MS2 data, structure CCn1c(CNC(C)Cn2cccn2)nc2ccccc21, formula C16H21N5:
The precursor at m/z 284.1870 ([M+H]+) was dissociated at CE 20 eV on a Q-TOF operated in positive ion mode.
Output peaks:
138.103:153[C7H12N3+] 147.092:341[C9H11N2+] 159.092:999[C10H11N2+] 216.150:60[C13H18N3+] 284.188:758[C16H22N5+]
CCS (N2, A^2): 164.8
